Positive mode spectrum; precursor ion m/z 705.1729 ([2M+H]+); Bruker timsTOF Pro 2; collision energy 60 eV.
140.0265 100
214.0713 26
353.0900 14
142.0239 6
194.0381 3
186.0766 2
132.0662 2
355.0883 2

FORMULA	C16H17ClN2O5
FRAGMENTS	353.0900 C16H18ClN2O5+, 214.0713 C9H12NO5+, 140.0265 C7H7ClN+
RDBE	9
SMILES	O=C(O)C1CN(C(=O)C2CC(=O)N(c3ccccc3Cl)C2)CCO1
